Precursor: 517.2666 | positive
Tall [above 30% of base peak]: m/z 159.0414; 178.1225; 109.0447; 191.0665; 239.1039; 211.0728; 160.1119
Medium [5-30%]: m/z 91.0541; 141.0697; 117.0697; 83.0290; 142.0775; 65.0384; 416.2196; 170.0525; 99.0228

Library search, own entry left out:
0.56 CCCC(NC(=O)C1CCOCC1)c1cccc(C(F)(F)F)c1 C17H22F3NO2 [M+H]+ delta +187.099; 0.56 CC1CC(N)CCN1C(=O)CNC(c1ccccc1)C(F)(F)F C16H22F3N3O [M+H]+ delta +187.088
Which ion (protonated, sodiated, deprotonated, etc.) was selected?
[M+H]+
Formula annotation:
C29H35F3N2O3
Fragment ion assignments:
191.0665 C12H9F2+; 178.1225 C11H16NO+; 159.0414 C8H6F3+
Do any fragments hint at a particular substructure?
91.0541 = benzyl/tropylium
Assigned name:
Siponimod
Output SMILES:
CCc1cc(C(C)=NOCc2ccc(C3CCCCC3)c(C(F)(F)F)c2)ccc1CN1CC(C(=O)O)C1
MS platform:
Orbitrap ID-X, MSn scans merged into one pseudo-MS2
CE:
stepped or merged NCE 20/30/40/60
